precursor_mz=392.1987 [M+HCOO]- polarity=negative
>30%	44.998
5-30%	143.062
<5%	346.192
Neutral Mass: 347.1998
Candidate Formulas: C10H28F2N7O2P (-1.5 ppm), C22H25N3O (+2.1 ppm), C20H30NO2P (-2.6 ppm), C14H29N5O3S (+4.0 ppm); 15 CHNOPSFCl formulas within 5 ppm
Formula: C22H25N3O
Fragments: 143.062 C9H7N2-
Rdbe: 12
Smiles: O=C(CCCc1ccccc1)NCCCn1ccnc1-c1ccccc1
Instrument: Orbitrap ID-X
Collision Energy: merged NCE 15/20/60
